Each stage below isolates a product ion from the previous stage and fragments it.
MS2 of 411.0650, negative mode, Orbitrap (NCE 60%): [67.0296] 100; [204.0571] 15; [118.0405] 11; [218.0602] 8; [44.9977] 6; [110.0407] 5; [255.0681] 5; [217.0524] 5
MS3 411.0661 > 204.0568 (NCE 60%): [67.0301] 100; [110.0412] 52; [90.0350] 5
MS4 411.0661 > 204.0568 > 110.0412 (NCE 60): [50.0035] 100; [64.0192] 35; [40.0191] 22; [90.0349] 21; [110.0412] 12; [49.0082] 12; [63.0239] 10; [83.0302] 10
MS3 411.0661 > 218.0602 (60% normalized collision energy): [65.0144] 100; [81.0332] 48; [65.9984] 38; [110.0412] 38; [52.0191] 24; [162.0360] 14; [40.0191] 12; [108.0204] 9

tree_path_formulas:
C20H13ClFN4O3- -(C7H7ClFNO3)-> C13H6N3-
1. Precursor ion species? [M-H]-
2. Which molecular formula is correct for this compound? C20H14ClFN4O3
3. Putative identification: 7-(4-CHLOROPHENYL)-3-[(4-FLUOROPHENYL)CARBAMOYL]-4H,7H-PYRAZOLO[1,5-A]PYRIMIDINE-5-CARBOXYLIC ACID
4. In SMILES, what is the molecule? O=C(O)C1=CC(c2ccc(Cl)cc2)n2ncc(C(=O)Nc3ccc(F)cc3)c2N1
